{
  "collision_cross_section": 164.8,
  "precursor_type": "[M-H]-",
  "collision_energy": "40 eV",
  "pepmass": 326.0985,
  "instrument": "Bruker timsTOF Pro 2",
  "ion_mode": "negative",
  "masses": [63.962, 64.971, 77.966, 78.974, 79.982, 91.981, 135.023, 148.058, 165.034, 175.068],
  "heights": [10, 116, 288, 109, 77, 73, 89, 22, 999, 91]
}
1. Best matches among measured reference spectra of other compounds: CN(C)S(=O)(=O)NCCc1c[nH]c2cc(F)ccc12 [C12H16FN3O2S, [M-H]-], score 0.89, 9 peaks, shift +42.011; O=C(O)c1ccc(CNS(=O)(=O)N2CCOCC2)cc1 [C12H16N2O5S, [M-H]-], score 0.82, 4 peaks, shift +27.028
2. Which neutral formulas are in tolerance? C22H14FNO (-0.5 ppm), C14H18FN3O3S (+1.5 ppm), C9H22ClN7S2 (-2.7 ppm); 56 CHNOPSFCl formulas within 10 ppm
3. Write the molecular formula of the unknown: C14H18FN3O3S
4. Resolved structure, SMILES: O=S(=O)(NCCc1c[nH]c2cc(F)ccc12)N1CCOCC1
